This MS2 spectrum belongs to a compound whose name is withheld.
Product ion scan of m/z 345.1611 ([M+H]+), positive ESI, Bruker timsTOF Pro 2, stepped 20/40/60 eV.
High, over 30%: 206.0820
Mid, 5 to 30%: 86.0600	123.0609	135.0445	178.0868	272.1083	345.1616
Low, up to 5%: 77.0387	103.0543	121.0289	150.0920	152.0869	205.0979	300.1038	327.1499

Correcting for [M+H]+, the parent compound comes out at 345.1611 - 1.0073 = 344.1538 Da.
Filtering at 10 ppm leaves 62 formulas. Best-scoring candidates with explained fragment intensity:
C19H21FN2O3 +0.6 ppm, 100%
C12H21FN8OS -1.4 ppm, 100%
C14H22ClFN6O +3.1 ppm, 100%
C13H22FN6O2P +3.6 ppm, 100%
Candidate C19H21FN2O3 preferred (+0.6 ppm, RDBE 10); candidates such as C12H21FN8OS achieve the same coverage only with more heteroatom kinds.
MS2 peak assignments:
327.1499 C19H20FN2O2+, loss of water (H2O)
300.1038 C17H15FNO3+, loss of dimethylamine or ethylamine (C2H7N)
272.1083 C16H15FNO2+, loss of C3H7NO
206.0820 C11H12NO3+, loss of C8H10FN
178.0868 C10H12NO2+, loss of C9H10FNO
135.0445 C8H7O2+, loss of C11H15FN2O
123.0609 C8H8F+, loss of C11H14N2O3
103.0543 C8H7+, loss of C11H15FN2O3
86.0600 C4H8NO+, loss of C15H14FNO2
Annotation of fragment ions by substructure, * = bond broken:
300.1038 *C(=O)COc1ccccc1C(=O)NCCc1cccc(F)c1
272.1083 *COc1ccccc1C(=O)NCCc1cccc(F)c1
206.0820 *C(=O)c1ccccc1OCC(=O)N(C)C
178.0868 *c1ccccc1OCC(=O)N(C)C
Record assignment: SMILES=CN(C)C(=O)COc1ccccc1C(=O)NCCc1cccc(F)c1; formula=C19H21FN2O3
